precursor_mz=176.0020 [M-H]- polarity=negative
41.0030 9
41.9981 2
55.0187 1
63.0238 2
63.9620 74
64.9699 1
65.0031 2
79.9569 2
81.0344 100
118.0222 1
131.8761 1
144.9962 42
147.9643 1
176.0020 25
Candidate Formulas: C8H4ClN3 (-0.6 ppm), C5H7NO4S (-1.7 ppm)
Formula: C5H7NO4S
Fragments: 144.9962 C5H5O3S-, 81.0344 C5H5O-, 63.9620 O2S-
Smiles: O=S(=O)(NO)c1ccc(C)o1
Name: Cimlanod
Instrument: Orbitrap ID-X, MSn scans merged into one pseudo-MS2
Collision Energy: merged NCE 15/20/40/60
